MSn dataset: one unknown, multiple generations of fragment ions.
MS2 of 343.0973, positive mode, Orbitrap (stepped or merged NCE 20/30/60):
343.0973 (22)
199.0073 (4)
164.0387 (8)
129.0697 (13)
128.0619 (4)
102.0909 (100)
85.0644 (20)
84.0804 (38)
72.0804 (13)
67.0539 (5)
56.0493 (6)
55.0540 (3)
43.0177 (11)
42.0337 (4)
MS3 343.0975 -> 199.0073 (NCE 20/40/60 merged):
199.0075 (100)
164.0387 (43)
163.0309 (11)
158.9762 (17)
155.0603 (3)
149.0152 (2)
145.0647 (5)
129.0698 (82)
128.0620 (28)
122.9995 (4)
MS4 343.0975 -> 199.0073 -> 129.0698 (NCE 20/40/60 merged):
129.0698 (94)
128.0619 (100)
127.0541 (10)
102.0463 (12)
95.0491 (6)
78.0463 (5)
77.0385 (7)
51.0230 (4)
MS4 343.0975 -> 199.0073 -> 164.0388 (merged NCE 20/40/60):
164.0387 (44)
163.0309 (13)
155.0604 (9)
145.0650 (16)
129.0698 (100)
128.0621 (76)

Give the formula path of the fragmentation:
C16H21Cl2N2O2+ -(C6H12N2O2)-> C10H9Cl2+ -(Cl2)-> C10H9+
C16H21Cl2N2O2+ -(C6H12N2O2)-> C10H9Cl2+ -(Cl)-> C10H9Cl+
ADDUCT	[M+H]+
FORMULA	C16H20Cl2N2O2
SMILES	CC1OCCC1NC(=O)NC1CC(c2ccc(Cl)c(Cl)c2)C1
NAME	1-[(2R,3R)-2-methyloxolan-3-yl]-3-[(1r,3r)-3-(3,4-dichlorophenyl)cyclobutyl]urea
